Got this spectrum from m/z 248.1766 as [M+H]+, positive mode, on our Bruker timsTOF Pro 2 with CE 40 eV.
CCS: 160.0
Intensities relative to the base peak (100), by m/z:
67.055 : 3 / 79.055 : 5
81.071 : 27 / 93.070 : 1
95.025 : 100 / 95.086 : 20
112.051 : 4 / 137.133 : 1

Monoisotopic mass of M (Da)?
247.1685
Dominant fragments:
95.086 C7H11+, 95.025 C4H3N2O+, 81.071 C6H9+
State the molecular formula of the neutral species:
C14H21N3O
From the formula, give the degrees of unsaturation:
6
Please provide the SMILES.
O=C(NC1CCCCC12CCCC2)c1cc[nH]n1
What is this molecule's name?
N-{spiro[4.5]decan-6-yl}-1H-pyrazole-3-carboxamide
